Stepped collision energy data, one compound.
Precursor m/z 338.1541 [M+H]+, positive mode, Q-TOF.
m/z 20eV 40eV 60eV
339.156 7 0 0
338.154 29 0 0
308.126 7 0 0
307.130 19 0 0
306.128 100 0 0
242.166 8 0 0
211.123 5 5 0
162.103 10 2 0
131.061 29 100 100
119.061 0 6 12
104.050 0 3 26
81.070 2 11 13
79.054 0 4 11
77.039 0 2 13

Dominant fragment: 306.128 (C15H20N3O2S+) at low energy, 131.061 (C8H7N2+) at high energy.
FORMULA	C16H23N3O3S
SMILES	COC1(CS(=O)(=O)N(C)Cc2nc3ccccc3[nH]2)CCCC1
